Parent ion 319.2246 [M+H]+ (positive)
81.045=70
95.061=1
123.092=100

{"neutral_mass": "318.2168", "formula": "C16H26N6O", "fragments": "123.092 C7H11N2+; 81.045 C4H5N2+", "groups": "tertiary amine, piperidine, pyrazole", "name": "N,N-dimethyl-5-{1-[(1-propyl-1H-pyrazol-4-yl)methyl]piperidin-4-yl}-1,2,4-oxadiazol-3-amine", "smiles": "CCCn1cc(CN2CCC(c3nc(N(C)C)no3)CC2)cn1", "instrument": "Bruker timsTOF Pro 2", "collision_energy": "40 eV", "ccs": "180.8"}
